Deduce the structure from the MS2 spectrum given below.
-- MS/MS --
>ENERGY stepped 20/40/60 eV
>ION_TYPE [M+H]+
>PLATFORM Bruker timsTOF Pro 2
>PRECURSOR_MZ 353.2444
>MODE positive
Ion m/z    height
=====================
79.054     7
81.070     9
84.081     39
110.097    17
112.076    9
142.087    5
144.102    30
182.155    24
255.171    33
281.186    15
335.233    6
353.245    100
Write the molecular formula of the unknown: C19H32N2O4
Molecular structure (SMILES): COC(=O)C1CCN(C(=O)CN2CC(C)(C)OC3(CCCC3)C2)CC1
